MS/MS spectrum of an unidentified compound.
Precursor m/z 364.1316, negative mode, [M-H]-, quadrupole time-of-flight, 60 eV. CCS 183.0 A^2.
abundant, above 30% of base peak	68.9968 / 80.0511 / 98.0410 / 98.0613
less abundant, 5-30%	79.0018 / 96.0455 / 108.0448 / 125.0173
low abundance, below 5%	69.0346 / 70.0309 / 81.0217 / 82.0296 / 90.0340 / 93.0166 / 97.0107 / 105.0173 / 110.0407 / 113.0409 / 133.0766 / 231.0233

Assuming [M-H]-, what neutral mass results? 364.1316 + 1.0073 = 365.1389 Da.
For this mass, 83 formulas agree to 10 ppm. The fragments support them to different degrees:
C17H20FN3O5 +0.5 ppm, 99%
C15H22F3N3O2S +1.1 ppm, 99%
C10H20FN9O3S -1.4 ppm, 100%
C14H21F2N3O6 -2.6 ppm, 100%
C11H21FN7O4P +3.3 ppm, 100%
C15H22F3N3O2S and C14H21F2N3O6 tie on the fragments. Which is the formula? C15H22F3N3O2S (+1.1 ppm, RDBE 5).
Top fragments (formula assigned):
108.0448 C6H6NO-, loss of C9H15F3N2OS
98.0613 C5H8NO-, loss of C10H13F3N2OS
96.0455 C5H6NO-, loss of C10H15F3N2OS
93.0166 C3H3F2O-, loss of C12H18FN3OS
82.0296 C4H4NO-, loss of C11H17F3N2OS
80.0511 C5H6N-, loss of C10H15F3N2O2S
68.9968 CF3-, loss of C14H21N3O2S
For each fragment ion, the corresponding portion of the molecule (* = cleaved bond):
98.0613 *C1OCCN(*)C1C
96.0455 *C1OCCN(*)C1C
68.9968 *C(F)(F)F
Spectrum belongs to 3-methyl-N-[2-methyl-4-(2-methylpropyl)-1,3-thiazol-5-yl]-2-(trifluoromethyl)morpholine-4-carboxamide (C15H22F3N3O2S); structure given as Cc1nc(CC(C)C)c(NC(=O)N2CCOC(C(F)(F)F)C2C)s1.
Positional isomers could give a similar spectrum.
